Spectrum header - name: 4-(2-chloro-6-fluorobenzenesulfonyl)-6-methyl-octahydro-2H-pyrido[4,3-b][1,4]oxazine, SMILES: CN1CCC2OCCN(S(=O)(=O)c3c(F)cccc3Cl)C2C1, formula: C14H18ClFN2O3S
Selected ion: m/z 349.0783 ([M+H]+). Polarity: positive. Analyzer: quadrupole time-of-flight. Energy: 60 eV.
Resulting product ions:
pico 82.0657 intens. 78, pico 94.0654 intens. 22, pico 96.0812 intens. 54, pico 98.0605 intens. 23, pico 98.0970 intens. 29, pico 108.9844 intens. 22,
pico 112.0763 intens. 19, pico 116.9905 intens. 27, pico 128.9906 intens. 100, pico 144.9854 intens. 69, pico 156.9966 intens. 29, pico 192.9522 intens. 27
CCS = 174.9
